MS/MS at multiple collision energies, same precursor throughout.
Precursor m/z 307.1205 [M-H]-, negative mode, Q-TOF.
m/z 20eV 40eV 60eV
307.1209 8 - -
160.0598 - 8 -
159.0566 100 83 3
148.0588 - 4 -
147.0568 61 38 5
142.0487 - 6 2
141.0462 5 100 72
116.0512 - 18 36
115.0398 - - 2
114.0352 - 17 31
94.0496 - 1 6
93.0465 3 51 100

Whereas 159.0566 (C9H7N2O-) is the most intense fragment under gentle conditions, 93.0465 (C5H5N2-) prevails under harsh ones.
Question: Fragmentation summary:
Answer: 159.0566 C9H7N2O-, 147.0568 C8H7N2O-, 141.0462 C9H5N2-, 116.0512 C8H6N-, 114.0352 C8H4N-, 93.0465 C5H5N2-
Question: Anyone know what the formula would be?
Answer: C17H16N4O2
Question: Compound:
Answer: 3-[(1H-indol-7-yl)formamido]-N-(pyridin-4-yl)propanamide
Question: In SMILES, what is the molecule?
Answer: O=C(CCNC(=O)c1cccc2cc[nH]c12)Nc1ccncc1
